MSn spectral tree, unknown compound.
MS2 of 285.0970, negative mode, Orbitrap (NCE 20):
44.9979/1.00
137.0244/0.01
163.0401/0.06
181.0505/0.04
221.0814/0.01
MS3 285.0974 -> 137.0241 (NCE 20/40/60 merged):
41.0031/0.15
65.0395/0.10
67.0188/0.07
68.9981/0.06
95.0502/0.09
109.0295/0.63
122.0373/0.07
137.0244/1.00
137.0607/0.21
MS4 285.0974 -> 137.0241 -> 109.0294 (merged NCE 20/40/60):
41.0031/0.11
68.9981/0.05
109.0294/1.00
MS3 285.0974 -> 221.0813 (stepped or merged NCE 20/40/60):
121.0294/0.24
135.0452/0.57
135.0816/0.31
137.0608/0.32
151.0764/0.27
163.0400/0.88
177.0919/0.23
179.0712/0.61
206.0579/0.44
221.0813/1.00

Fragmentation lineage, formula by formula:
C13H17O7- -(C6H12O4)-> C7H5O3- -(CO)-> C6H5O2-
C13H17O7- -(CH4O3)-> C12H13O4-
{"adduct": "[M+HCOO]-", "formula": "C12H16O5", "class": "Organic oxygen compounds > Organooxygen compounds > Carbonyl compounds", "name": "Acremine I", "smiles": "CC(C)(O)C1OC1C1=CC(=O)C2(C)OC2C1O"}
